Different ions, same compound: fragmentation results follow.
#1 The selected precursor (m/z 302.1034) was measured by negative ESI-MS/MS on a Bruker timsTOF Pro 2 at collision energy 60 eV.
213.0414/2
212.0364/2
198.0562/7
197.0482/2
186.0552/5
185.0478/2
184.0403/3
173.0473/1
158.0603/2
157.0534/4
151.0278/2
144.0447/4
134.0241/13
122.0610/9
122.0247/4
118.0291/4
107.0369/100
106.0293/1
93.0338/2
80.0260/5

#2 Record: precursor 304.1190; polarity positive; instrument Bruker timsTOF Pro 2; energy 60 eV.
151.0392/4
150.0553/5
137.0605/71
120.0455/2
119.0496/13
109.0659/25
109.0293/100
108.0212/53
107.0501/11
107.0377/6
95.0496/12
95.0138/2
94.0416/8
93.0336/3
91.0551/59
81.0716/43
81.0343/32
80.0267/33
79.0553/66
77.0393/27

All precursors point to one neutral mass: 303.1107 from 302.1034 as [M-H]-; 303.1117 from 304.1190 as [M+H]+.
Which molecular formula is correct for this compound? C16H17NO5. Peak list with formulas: from the [M-H]- precursor, 198.0562 C12H8NO2-; 186.0552 C11H8NO2-; 134.0241 C7H4NO2-; 122.0610 C7H8NO-; 80.0260 C5H4O-. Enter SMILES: CCCc1occc1C(=O)Nc1ccc(C(=O)O)c(OC)c1.
